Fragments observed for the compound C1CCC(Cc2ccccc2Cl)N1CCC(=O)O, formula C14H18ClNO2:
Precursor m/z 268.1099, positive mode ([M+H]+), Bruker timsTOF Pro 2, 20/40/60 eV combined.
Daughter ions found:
{268.111, 999} {125.016, 486} {208.089, 463} {89.039, 47}
{139.032, 43} {84.045, 43} {129.070, 36} {115.055, 35}
{116.062, 32} {99.000, 26} {102.056, 25} {128.063, 24}
